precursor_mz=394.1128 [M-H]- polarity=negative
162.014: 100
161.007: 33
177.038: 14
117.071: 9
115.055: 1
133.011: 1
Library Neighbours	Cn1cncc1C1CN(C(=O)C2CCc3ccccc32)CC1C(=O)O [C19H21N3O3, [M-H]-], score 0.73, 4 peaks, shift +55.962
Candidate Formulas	C10H24F2N5O5PS (-0.8 ppm), C22H21NO4S (+2.4 ppm), C13H24F3NO7S (-6.3 ppm); 144 CHNOPSFCl formulas within 10 ppm
Formula	C22H21NO4S
Precursor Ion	C22H20NO4S-
Fragments	177.038 C10H9OS-; 162.014 C9H6OS-; 161.007 C9H5OS-
Smiles	COc1ccc2sc(C(=O)N3CC(C(=O)O)C(c4ccccc4)C3)c(C)c2c1
Name	(3S,4R)-1-(5-methoxy-3-methyl-1-benzothiophene-2-carbonyl)-4-phenylpyrrolidine-3-carboxylic acid
Instrument	Bruker timsTOF Pro 2
Collision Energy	60 eV
Ccs	203.2
